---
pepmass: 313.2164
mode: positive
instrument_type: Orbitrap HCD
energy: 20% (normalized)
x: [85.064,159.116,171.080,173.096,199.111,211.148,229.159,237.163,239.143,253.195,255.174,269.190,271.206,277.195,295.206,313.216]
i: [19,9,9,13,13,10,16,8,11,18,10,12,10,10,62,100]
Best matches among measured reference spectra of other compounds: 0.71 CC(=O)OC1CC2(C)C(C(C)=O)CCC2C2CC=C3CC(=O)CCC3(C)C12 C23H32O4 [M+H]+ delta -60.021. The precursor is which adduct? [M+H]+. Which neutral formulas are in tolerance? C12H30FN4O2P (+0.3 ppm), C21H28O2 (+0.6 ppm), C11H26F2N6O2 (+1.9 ppm), C16H31F3S (-2.3 ppm), C18H29FO3 (-3.0 ppm); 9 CHNOPSFCl formulas within 5 ppm. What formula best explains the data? C21H28O2. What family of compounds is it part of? Steroids and steroid derivatives / Pregnane steroids. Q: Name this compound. Pregna-4,6-diene-3,20-dione. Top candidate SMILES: CC(=O)C1CCC2C3C=CC4=CC(=O)CCC4(C)C3CCC12C.
